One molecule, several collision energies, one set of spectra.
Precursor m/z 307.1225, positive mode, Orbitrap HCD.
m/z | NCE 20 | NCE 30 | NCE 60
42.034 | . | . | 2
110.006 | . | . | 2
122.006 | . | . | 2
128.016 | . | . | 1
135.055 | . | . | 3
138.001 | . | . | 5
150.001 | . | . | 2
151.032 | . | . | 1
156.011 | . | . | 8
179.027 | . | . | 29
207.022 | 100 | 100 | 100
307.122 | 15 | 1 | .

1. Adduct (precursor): [M+H]+
2. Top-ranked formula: C14H18N4O2S
3. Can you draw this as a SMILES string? Cc1c(C(=O)N2CCN(C)CC2)sc2ncn(C)c(=O)c12
